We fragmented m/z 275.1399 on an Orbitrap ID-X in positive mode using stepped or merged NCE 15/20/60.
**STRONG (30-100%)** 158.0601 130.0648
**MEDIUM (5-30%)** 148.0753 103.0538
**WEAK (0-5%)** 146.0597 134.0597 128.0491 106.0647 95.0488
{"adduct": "[M+H]+", "formula": "C15H18N2O3", "rdbe": "8", "class": "Organic acids and derivatives / Carboxylic acids and derivatives", "smiles": "CC(C)C(NC(=O)c1ccc2ccn(C)c2c1)C(=O)O"}
